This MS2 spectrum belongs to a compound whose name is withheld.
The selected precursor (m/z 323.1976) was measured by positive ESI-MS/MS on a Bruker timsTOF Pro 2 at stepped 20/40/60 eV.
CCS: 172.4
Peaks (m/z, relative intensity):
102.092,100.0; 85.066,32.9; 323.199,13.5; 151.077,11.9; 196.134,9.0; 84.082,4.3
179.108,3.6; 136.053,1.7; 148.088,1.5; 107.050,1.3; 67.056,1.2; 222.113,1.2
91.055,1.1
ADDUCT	[M+H]+
NEUTRAL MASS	322.1893
PRECURSOR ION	C17H27N2O4+
FRAGMENTS	151.077 C9H11O2+; 102.092 C5H12NO+; 85.066 C5H9O+
FORMULA	C17H26N2O4
RDBE	6
SMILES	COc1ccc(CCCNC(=O)NCC2CCCO2)cc1OC
